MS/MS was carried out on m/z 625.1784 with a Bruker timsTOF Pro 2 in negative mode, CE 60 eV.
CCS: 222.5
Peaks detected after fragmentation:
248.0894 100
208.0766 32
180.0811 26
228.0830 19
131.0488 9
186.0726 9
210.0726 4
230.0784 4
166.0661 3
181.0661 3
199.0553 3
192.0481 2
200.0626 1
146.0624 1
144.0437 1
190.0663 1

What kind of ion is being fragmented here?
[2M-H]-
What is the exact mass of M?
313.0926
Composition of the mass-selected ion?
C30H27F6N2O6-
Annotate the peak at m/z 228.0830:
C14H11FNO-
What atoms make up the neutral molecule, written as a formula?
C15H14F3NO3
Groups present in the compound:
carboxylic acid, amide, benzene ring, pyrrolidine, trifluoromethyl
Translate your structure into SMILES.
O=C(C1Cc2ccccc21)N1CCC(C(=O)O)(C(F)(F)F)C1
